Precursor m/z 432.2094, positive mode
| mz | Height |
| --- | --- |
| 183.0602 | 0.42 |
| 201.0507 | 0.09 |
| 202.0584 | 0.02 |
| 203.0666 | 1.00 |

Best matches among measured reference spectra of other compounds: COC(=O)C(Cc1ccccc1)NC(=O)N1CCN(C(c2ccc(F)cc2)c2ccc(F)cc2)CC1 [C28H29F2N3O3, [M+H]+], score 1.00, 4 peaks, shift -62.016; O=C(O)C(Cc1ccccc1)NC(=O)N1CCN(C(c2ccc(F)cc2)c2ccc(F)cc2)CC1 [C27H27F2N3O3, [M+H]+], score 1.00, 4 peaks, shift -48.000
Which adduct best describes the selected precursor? [M+H]+
Which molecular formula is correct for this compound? C23H27F2N3O3
Substructures: carboxylic acid; tertiary amine; urea; benzene ring; piperazine; aryl fluoride
Proposed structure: CC(C)C(NC(=O)N1CCN(C(c2ccc(F)cc2)c2ccc(F)cc2)CC1)C(=O)O
Identified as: N-({4-[bis(4-fluorophenyl)methyl]piperazin-1-yl}carbonyl)-L-valine
MS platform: Orbitrap ID-X
Energy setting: stepped or merged NCE 15/20/60
